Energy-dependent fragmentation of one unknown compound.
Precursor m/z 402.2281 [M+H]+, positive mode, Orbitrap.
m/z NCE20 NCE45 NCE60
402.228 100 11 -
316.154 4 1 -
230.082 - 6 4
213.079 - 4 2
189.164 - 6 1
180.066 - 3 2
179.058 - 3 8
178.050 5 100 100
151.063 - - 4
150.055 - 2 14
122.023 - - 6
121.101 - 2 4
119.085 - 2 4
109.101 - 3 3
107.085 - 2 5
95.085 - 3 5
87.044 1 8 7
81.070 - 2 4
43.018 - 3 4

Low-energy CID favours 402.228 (C23H32NO5+), whereas high-energy CID favours 178.050 (C9H8NO3+).
{"fragments": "178.050 C9H8NO3+; 150.055 C8H8NO2+", "formula": "C23H31NO5", "smiles": "CC1CCC2C(C)(C)C(O)C(O)CC2(C)C12Cc1c(O)cc3c(c1O2)CNC3=O", "name": "Chartarlactam J", "main_genus": "Stachybotrys"}
